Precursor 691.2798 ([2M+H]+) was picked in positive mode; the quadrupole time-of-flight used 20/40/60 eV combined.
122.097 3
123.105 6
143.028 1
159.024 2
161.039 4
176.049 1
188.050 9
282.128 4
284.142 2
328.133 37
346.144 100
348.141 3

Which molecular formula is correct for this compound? C14H23N3O5S. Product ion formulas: 123.105 C8H13N+. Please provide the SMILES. Cc1nc(S(=O)(=O)N2CCC(O)(C(C)(C)C(=O)O)CC2)cn1C.
